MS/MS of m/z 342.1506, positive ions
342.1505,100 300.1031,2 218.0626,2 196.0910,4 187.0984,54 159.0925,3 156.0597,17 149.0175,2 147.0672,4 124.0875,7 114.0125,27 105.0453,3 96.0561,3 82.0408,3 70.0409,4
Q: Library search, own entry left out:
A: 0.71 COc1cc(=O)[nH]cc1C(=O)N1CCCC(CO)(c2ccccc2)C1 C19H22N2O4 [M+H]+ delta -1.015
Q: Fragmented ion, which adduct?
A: [M+H]+
Q: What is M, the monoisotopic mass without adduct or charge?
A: 341.1423
Q: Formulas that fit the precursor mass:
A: C14H28ClNO4S (+1.7 ppm), C16H19N7S (+3.1 ppm), C13H25FNO6P (+8.7 ppm); 50 CHNOPSFCl formulas within 10 ppm
Q: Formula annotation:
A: C16H19N7S
Q: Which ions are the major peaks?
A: 187.0984 C10H11N4+, 156.0597 C6H10N3S+, 124.0875 C6H10N3+, 114.0125 C3H4N3S+, 70.0409 C2H4N3+
Q: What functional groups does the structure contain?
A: thioether; pyridine
Q: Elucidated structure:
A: C=CCn1c(SCc2ncnn2CCC)nnc1-c1cccnc1
Q: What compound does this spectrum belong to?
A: 3-[4-(prop-2-en-1-yl)-5-{[(1-propyl-1H-1,2,4-triazol-5-yl)methyl]sulfanyl}-4H-1,2,4-triazol-3-yl]pyridine
Q: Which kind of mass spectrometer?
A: Bruker timsTOF Pro 2
Q: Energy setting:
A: stepped 20/40/60 eV
Q: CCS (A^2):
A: 182.6
